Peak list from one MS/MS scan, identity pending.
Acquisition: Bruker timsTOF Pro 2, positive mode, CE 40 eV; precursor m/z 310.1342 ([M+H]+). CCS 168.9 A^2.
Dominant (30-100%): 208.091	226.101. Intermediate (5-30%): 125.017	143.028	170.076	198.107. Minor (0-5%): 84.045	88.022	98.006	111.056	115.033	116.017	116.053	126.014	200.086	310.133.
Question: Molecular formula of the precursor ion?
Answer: C13H20N5O2S+
Question: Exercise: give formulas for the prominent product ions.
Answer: 226.101 C10H16N3OS+; 208.091 C10H14N3S+; 198.107 C9H16N3S+; 170.076 C7H12N3S+; 126.014 C4H4N3S+; 125.017 C5H5N2S+; 111.056 C5H7N2O+
Question: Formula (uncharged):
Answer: C13H19N5O2S
Question: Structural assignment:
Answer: Cc1noc(C2CC(O)CN2c2nc(C(C)(C)C)ns2)n1
